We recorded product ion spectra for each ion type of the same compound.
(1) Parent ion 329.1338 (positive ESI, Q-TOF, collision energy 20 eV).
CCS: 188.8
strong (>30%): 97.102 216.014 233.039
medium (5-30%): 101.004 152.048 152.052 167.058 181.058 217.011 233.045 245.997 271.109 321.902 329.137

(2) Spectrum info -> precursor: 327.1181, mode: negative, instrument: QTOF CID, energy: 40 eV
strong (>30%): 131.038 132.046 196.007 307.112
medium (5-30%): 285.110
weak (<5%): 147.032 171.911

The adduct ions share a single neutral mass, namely 328.1265 from 329.1338 as [M+H]+, 328.1254 from 327.1181 as [M-H]-.
1. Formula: C15H21FN2O3S
2. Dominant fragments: from the [M-H]- precursor, 307.112 C15H19N2O3S-, 285.110 C13H18FN2O2S-, 196.007 C8H6NO3S-, 132.046 C8H6NO-, 131.038 C8H5NO-
3. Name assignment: N-(2-fluoro-5-{[(1-methylcyclopentyl)methyl]sulfamoyl}phenyl)acetamide
4. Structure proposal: O=S(=O)(NCC1(C)CCCC1)c1ccc(F)c(NC(C)=O)c1
